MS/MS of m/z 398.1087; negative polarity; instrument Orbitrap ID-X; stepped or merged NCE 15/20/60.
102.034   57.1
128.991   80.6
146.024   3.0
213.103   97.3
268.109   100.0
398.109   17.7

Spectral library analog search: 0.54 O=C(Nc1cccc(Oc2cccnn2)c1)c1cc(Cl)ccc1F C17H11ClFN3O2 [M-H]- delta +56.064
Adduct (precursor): [M-H]-
What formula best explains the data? C21H19ClFN3O2
Molecular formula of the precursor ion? C21H18ClFN3O2-
Main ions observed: 268.109 C15H14N3O2-; 213.103 C13H13N2O-; 128.991 C6H3ClF-
What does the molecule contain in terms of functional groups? amide; benzene ring; aryl fluoride; aryl chloride
Structure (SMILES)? O=C(NCc1nn(C2CCCC2)c(=O)c2ccccc12)c1c(F)cccc1Cl
